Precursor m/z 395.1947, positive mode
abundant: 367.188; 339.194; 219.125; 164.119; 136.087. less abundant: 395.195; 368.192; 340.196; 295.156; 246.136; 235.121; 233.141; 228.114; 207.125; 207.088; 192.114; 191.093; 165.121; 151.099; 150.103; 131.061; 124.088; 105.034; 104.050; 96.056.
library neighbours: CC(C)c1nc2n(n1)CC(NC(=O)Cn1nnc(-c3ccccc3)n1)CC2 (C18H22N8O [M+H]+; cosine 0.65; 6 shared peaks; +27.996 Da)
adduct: [M+H]+
neutral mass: 394.1866
formula: C19H22N8O2
fragments: 235.121 C11H15N4O2+; 219.125 C11H15N4O+; 164.119 C9H14N3+; 136.087 C7H10N3+; 124.088 C6H10N3+
smiles: n1c(-c2ccccc2)nnn1CC(=O)NC1CCCN(c2ccnn2CC)C1=O
instrument: Bruker timsTOF Pro 2
collision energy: stepped 20/40/60 eV
ccs: 196.2
